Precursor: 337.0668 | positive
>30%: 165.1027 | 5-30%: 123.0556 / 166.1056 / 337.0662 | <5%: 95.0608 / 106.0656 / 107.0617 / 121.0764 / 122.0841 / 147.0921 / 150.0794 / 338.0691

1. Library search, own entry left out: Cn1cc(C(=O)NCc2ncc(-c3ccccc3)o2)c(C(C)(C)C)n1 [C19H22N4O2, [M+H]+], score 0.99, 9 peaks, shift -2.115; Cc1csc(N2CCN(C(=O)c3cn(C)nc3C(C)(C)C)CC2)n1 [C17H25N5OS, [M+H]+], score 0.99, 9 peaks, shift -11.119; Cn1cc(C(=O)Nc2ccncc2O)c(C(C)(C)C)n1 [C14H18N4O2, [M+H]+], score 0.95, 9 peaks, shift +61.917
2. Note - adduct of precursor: [M+H]+
3. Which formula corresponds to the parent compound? C14H17BrN4O
4. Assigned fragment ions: 165.1027 C9H13N2O+, 150.0794 C8H10N2O+, 147.0921 C9H11N2+, 123.0556 C6H7N2O+, 122.0841 C7H10N2+
5. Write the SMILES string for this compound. Cn1cc(C(=O)Nc2ccncc2Br)c(C(C)(C)C)n1
6. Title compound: N-(3-bromopyridin-4-yl)-3-tert-butyl-1-methyl-1H-pyrazole-4-carboxamide
7. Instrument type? Bruker timsTOF Pro 2
8. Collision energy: 20/40/60 eV combined
